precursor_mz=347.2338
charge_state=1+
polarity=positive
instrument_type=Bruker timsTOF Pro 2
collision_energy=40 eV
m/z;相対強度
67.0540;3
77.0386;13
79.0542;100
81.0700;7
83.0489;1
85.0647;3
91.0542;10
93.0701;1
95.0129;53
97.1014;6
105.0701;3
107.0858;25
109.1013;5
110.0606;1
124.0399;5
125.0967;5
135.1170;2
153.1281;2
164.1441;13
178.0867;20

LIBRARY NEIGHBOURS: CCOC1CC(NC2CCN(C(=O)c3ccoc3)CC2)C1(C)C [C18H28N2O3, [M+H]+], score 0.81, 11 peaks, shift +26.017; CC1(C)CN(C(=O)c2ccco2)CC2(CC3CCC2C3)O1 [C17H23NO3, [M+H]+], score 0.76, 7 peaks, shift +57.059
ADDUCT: [M+H]+
NEUTRAL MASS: 346.2256
CANDIDATE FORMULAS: C20H30N2O3 (+2.5 ppm), C17H34N2O3S (-7.2 ppm), C17H32ClFN4 (-9.9 ppm); 20 CHNOPSFCl formulas within 10 ppm
FORMULA: C20H30N2O3
RDBE: 7
SMILES: CCOC1CC(NC2CCN(C(=O)c3ccoc3)CC2)C12CCCC2
NAME: N-{3-ethoxyspiro[3.4]octan-1-yl}-1-(furan-3-carbonyl)piperidin-4-amine
